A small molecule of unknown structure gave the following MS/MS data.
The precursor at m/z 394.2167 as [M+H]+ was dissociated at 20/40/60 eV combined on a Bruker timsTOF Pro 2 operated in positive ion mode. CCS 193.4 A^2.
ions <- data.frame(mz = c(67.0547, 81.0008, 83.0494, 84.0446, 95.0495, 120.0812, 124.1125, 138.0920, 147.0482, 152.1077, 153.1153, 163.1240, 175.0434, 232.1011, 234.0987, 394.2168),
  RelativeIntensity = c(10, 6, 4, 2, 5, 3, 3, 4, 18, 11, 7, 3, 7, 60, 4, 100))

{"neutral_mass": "393.2086", "precursor_ion": "C20H32N3O3S+", "fragments": "232.1011 C10H18NO3S+; 152.1077 C9H14NO+; 147.0482 C6H11O2S+", "formula": "C20H31N3O3S", "rdbe": "7", "groups": "amide; tertiary amine; aniline nitrogen; benzene ring; piperazine", "smiles": "CC(CNC(=O)CC1(CS(C)(=O)=O)CC1)N1CCN(c2ccccc2)CC1"}
